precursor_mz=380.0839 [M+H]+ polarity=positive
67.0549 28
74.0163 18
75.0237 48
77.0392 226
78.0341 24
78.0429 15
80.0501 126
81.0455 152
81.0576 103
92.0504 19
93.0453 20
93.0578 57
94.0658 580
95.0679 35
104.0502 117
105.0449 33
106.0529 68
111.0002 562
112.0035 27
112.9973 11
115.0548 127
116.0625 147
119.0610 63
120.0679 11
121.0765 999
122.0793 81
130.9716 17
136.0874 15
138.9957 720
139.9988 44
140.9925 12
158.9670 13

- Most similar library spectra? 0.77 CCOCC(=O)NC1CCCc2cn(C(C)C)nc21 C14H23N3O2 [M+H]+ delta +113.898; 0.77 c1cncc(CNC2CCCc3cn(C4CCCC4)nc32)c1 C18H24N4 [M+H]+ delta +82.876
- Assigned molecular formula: C17H18ClN3O3S
- PRECURSOR_FORMULA: C17H19ClN3O3S+
- Proposed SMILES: C1c2cn[nH]c2CCC1NC(=O)C1(S(=O)(=O)c2ccc(Cl)cc2)CC1
- Instrument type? Bruker timsTOF Pro 2
- Which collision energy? 60 eV
- CCS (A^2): 186.6
